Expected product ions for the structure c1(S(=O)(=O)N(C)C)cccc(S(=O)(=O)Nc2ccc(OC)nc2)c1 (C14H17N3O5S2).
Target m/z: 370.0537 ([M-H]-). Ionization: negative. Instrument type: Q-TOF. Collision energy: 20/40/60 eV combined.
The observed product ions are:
dominant (30-100%) | 370.054 [C14H16N3O5S2-], 248.006 [C8H10NO4S2-]
intermediate (5-30%) | 108.013 [C2H6NO2S-], 184.044 [C8H10NO2S-], 355.031 [C13H13N3O5S2-], 262.041 [C12H10N2O3S-], 261.035 [C12H9N2O3S-]
minor (0-5%) | 122.049 [C6H6N2O-], 233.039 [C11H9N2O2S-], 107.026 [C5H3N2O-], 247.018 [C11H7N2O3S-]
Collision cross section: 176.3
